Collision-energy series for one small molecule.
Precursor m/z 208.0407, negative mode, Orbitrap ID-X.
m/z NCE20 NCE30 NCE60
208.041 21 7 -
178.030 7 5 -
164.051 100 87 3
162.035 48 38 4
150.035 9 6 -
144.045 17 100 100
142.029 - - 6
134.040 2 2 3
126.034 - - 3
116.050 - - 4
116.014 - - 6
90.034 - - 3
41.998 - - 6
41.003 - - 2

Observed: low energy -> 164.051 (C9H7FNO-) base peak; high energy -> 144.045 (C9H6NO-) base peak.
Q: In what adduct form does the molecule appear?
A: [M-H]-
Q: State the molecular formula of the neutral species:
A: C10H8FNO3
Q: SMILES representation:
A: N1C(=O)CCc2cc(C(=O)O)c(F)cc21
